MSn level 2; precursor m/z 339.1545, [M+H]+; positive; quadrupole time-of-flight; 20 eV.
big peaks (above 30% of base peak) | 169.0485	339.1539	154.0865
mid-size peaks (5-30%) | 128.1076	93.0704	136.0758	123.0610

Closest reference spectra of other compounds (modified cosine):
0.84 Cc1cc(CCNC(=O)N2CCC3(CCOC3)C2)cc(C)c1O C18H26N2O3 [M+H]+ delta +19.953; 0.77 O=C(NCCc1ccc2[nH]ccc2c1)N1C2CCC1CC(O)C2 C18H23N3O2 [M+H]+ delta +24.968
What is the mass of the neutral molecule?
338.1464
Which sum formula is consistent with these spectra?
C17H23FN2O2S
Formula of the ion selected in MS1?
C17H24FN2O2S+
Resolved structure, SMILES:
CSCc1cc(F)ccc1CNC(=O)N1C2CCC1CC(O)C2
